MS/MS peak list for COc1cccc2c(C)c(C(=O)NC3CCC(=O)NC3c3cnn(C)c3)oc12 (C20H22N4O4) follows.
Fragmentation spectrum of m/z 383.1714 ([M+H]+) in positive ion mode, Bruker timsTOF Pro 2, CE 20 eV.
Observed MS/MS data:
strong (>30%): 178.098
medium (5-30%): 189.055 206.082
weak (<5%): 177.114 204.077 366.145
